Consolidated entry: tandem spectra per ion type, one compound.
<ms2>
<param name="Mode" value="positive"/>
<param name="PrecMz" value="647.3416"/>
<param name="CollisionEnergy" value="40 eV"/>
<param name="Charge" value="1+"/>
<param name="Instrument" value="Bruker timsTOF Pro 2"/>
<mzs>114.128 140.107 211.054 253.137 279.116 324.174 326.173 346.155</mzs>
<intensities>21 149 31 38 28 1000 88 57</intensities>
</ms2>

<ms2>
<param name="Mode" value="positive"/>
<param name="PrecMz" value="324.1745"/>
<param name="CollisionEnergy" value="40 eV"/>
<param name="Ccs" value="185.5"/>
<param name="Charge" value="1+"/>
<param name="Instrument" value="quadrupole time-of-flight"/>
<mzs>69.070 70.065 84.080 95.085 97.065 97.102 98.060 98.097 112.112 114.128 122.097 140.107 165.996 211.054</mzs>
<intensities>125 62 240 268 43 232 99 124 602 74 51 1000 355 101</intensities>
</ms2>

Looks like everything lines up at 323.1672 from 647.3416 as [2M+H]+, 323.1672 from 324.1745 as [M+H]+ neutral.
{"formula": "C16H25N3O2S", "fragments": "from the [2M+H]+ precursor, 324.174 C16H26N3O2S+; 253.137 C13H21N2OS+; 140.107 C8H14NO+", "smiles": "c1c(C(=O)NCC)sc(C)c1NC(=O)N1CCCCCCC1"}
